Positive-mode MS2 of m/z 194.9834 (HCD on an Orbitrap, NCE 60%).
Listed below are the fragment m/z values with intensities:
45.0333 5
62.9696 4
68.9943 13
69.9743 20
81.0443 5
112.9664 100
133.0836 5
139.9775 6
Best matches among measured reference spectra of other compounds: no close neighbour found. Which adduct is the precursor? [M+H-H2O]+. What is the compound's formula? C5H3F3N2O2S. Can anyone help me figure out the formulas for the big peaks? 68.9943 CF3+. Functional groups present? carboxylic acid; thiazole; trifluoromethyl. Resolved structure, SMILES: Nc1nc(C(=O)O)c(C(F)(F)F)s1.
